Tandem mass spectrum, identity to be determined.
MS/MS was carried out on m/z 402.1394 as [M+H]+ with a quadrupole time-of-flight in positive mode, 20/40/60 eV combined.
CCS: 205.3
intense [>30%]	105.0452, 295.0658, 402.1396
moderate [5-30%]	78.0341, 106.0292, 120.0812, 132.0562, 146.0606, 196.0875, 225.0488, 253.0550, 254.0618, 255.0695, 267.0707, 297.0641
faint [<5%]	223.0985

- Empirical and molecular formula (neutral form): C22H19N5OS
- Assigned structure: CN(C(=O)CSc1nnc(-c2ccncc2)n1-c1ccccc1)c1ccccc1
